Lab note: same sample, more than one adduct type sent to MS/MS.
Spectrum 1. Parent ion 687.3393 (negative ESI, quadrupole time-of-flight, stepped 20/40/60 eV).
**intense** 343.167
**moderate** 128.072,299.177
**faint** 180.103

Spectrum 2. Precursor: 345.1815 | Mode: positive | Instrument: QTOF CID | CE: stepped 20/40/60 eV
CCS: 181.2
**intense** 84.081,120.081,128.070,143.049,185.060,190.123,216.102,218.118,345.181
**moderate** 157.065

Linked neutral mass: 344.1733 from 687.3393 as [2M-H]-; 344.1742 from 345.1815 as [M+H]+
1. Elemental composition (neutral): C19H24N2O4
2. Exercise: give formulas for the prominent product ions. from the [2M-H]- precursor, 343.167 C19H23N2O4-, 299.177 C18H23N2O2-, 180.103 C10H14NO2-, 128.072 C6H10NO2-
3. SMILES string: C1CC(C(=O)O)CN(C(=O)C2CCC(=O)N(C)C2c2ccccc2)C1
